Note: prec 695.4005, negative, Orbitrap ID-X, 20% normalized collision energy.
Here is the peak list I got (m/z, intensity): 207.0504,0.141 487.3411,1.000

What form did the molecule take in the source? [M+HCOO]-. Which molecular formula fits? C36H58O10. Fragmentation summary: 487.3411 C30H47O5-, 207.0504 C7H11O7-. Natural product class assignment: Terpenoids; Triterpenoids. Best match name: Arjunetin. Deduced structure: C1CC2(C)C(=CCC3C4(C)CC(O)C(O)C(C)(C)C4CCC32C)C2C(O)C(C)(C)CCC12C(=O)OC1OC(CO)C(O)C(O)C1O. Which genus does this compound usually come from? Terminalia.
